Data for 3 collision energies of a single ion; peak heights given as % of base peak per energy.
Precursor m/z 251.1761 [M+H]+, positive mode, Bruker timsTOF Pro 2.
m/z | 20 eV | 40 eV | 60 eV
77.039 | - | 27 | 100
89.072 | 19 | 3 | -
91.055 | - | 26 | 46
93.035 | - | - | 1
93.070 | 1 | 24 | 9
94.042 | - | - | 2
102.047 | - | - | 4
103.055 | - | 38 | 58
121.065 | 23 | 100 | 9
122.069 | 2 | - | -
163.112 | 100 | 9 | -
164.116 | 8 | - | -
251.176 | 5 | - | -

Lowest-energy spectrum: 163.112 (C11H15O+) on top. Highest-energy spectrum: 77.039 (C6H5+) on top.
fragments	163.112 C11H15O+, 121.065 C8H9O+, 103.055 C8H7+, 93.070 C7H9+, 91.055 C7H7+, 89.072 C3H9N2O+, 77.039 C6H5+
formula	C14H22N2O2
smiles	N(CC)C(=O)NC(C)c1cccc(OC(C)C)c1
